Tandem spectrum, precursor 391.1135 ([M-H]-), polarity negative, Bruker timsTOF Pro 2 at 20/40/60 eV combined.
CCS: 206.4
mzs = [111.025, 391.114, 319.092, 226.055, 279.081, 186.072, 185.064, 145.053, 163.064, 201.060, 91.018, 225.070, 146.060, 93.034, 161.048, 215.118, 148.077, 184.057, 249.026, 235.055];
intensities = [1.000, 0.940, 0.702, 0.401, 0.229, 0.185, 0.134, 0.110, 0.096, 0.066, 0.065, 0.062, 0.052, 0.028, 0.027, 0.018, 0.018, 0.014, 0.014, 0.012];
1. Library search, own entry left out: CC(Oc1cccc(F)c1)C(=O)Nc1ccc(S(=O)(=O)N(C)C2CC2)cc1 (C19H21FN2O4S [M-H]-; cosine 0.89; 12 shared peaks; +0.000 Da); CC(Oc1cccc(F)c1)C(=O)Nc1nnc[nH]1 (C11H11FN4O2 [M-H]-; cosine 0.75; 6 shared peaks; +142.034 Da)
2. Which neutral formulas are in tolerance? C19H21FN2O4S (+0.4 ppm), C24H18F2O3 (-4.1 ppm), C16H20ClF3N4O2 (-4.9 ppm), C10H20F3N6O5P (+5.8 ppm), C16H31Cl2FOS2 (+7.7 ppm); 163 CHNOPSFCl formulas within 10 ppm
3. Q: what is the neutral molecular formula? C19H21FN2O4S
4. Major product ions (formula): 319.092 C16H16FN2O2S-, 226.055 C10H12NO3S-, 111.025 C6H4FO-
5. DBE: 10
6. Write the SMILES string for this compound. CC(Oc1cccc(F)c1)C(=O)Nc1ccc(S(=O)(=O)NCC2CC2)cc1
7. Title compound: N-{4-[(cyclopropylmethyl)sulfamoyl]phenyl}-2-(3-fluorophenoxy)propanamide
